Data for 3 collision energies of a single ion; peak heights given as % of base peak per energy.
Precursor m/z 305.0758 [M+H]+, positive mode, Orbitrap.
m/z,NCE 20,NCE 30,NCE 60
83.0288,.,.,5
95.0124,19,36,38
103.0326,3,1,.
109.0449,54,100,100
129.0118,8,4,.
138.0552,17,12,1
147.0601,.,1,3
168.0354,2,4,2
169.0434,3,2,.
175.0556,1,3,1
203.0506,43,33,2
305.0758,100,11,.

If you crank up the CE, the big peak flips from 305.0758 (C15H14FN2O2S+) to 109.0449 (C7H6F+).
FRAGMENTS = 138.0552 C7H8NO2+; 109.0449 C7H6F+; 95.0124 C5H3O2+
FORMULA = C15H13FN2O2S
SMILES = c1ccc(CSC2=NCCN2C(=O)c2ccco2)cc1F
